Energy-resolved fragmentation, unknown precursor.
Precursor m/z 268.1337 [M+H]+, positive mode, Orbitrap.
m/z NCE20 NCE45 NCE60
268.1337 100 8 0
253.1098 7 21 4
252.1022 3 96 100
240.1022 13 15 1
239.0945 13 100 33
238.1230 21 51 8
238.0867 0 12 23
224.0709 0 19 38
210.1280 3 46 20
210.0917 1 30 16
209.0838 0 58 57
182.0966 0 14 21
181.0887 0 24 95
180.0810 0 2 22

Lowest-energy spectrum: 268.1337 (C17H18NO2+) on top. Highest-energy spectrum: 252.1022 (C16H14NO2+) on top.
Which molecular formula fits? C17H17NO2. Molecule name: HLY78. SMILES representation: CCc1cccc2c1N(C)Cc1cc3c(cc1-2)OCO3.
